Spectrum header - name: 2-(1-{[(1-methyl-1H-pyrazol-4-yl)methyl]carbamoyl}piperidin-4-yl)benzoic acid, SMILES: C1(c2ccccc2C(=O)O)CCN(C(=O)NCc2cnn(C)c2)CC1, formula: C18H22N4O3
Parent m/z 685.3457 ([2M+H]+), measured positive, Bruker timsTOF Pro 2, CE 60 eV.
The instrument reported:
83.061	730	C4H7N2+
95.061	263	C5H7N2+
117.070	79	C9H9+
143.085	158	C11H11+
159.082	37	C11H11O+
160.087	43
171.082	233	C12H11O+
185.060	67	C12H9O2+
188.108	245	C12H14NO+
189.092	191	C12H13O2+
197.059	38	C13H9O2+
206.119	141	C12H16NO2+
214.087	186	C13H12NO2+
232.098	999	C13H14NO3+
